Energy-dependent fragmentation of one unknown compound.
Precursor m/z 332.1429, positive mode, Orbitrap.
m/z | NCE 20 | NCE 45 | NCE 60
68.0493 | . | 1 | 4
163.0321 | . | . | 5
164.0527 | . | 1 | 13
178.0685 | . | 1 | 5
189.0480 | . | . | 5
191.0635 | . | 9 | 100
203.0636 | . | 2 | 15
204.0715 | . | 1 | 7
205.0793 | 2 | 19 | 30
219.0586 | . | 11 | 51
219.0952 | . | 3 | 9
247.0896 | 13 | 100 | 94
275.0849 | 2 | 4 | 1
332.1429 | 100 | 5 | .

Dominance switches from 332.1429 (C17H22N3O2S+) to 191.0635 (C10H11N2S+) across the collision energy range.
ADDUCT: [M+H]+
FRAGMENTS: 247.0896 C13H15N2OS+; 219.0586 C11H11N2OS+; 205.0793 C11H13N2S+; 203.0636 C11H11N2S+; 191.0635 C10H11N2S+; 164.0527 C9H10NS+
FORMULA: C17H21N3O2S
SMILES: CCc1cccc2sc(N3CCOC(C(=O)NC4CC4)C3)nc12
